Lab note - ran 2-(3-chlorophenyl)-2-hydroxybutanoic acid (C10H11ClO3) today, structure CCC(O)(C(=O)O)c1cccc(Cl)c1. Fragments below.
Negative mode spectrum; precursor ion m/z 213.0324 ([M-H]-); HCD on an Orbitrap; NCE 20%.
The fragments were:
133.0656=15 (C9H9O-)
167.0266=13 (C9H8ClO-)
169.0422=100 (C9H10ClO-)
213.0321=4 (C10H10ClO3-)
